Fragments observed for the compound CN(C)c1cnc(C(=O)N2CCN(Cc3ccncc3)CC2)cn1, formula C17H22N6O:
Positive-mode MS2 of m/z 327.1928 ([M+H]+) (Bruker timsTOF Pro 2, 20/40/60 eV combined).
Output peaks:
80.0384:17
95.0610:56
122.0721:15
150.0672:100
193.1093:3
327.1932:27
Ion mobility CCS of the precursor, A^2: 183.8
